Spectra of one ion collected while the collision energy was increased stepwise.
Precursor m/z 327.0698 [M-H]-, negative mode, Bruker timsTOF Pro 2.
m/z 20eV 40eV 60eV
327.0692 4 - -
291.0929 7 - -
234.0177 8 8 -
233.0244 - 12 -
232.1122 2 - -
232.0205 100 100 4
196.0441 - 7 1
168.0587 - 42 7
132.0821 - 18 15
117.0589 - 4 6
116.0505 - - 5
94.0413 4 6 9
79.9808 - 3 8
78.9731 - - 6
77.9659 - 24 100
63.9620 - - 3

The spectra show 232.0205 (C9H11ClNO2S-) as the strongest signal at low energy, with 77.9659 (NO2S-) taking its place at high energy.
FRAGMENTS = 232.0205 C9H11ClNO2S-; 77.9659 NO2S-
FORMULA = C13H17ClN4O2S
SMILES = CC(C)c1ccc(Cl)c(S(=O)(=O)NC(C)c2nc[nH]n2)c1
